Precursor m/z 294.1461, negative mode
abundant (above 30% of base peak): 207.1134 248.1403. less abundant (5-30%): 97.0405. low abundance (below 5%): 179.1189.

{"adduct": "[M+HCOO]-", "formula": "C13H19N3O2", "neutral_losses": "CH2O2 (formic acid from the adduct) to 248.1403", "smiles": "Cc1nocc1NC(=O)NC1CC12CCCCC2", "instrument": "Bruker timsTOF Pro 2", "collision_energy": "stepped 20/40/60 eV", "ccs": "238.5"}
